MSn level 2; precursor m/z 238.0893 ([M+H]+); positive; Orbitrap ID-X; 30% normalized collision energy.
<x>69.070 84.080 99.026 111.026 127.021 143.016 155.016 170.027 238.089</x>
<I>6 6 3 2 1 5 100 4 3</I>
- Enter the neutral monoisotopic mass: 237.0823
- Elemental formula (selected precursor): C12H16NO2S+
- Peak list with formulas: 170.027 C7H8NO2S+, 155.016 C7H7O2S+, 143.016 C6H7O2S+, 84.080 C5H10N+, 69.070 C5H9+
- How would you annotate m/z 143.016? C6H7O2S+
- Which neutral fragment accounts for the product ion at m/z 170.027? C5H8
- Molecular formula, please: C12H15NO2S
- how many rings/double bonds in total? 6
- What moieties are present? carboxylic acid, tertiary amine, thiophene
- Resolved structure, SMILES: O=C(O)c1cc2c(s1)CN(C1CCCC1)C2
